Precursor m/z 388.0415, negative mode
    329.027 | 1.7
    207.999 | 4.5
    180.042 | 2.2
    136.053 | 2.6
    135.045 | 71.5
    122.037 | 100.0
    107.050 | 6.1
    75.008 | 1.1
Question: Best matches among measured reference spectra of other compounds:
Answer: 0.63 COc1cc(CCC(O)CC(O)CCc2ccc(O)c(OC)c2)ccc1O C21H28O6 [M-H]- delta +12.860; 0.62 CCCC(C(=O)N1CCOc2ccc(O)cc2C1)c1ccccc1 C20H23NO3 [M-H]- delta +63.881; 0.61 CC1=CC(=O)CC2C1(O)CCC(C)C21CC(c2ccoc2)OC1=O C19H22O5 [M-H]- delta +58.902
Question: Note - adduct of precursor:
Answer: [M-H]-
Question: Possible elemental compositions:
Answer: C19H16ClNO4S (-0.2 ppm), C20H9ClFN5O (+2.1 ppm), C16H14ClF2NO6 (+2.6 ppm), C9H16F4NO9P (-2.8 ppm), C13H11F3N5O4P (-3.3 ppm); 93 CHNOPSFCl formulas within 5 ppm
Question: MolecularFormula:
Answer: C19H16ClNO4S
Question: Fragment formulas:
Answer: 207.999 C10H7ClNS-; 135.045 C8H7O2-; 107.050 C7H7O-
Question: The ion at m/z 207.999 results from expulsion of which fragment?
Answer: C9H8O4
Question: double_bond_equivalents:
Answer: 12
Question: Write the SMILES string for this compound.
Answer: Cc1cc(OCc2nc(-c3ccccc3Cl)cs2)ccc1OCC(=O)O
Question: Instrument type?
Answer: Orbitrap ID-X
Question: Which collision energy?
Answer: NCE 30
